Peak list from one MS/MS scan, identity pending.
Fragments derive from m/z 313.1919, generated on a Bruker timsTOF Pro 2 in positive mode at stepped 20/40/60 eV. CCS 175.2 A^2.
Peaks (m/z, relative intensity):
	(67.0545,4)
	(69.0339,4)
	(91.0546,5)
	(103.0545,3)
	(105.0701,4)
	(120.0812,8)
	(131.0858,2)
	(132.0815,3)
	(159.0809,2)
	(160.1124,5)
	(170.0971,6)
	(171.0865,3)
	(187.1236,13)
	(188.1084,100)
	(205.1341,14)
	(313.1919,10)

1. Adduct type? [M+H]+
2. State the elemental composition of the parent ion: C19H25N2O2+
3. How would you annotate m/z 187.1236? C12H15N2+
4. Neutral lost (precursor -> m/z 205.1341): C7H8O
5. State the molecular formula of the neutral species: C19H24N2O2
6. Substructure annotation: amide, lactam, benzene ring
7. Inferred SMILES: C(C(NC(=O)CC1C=CCC1)c1ccccc1)N1CCCC1=O
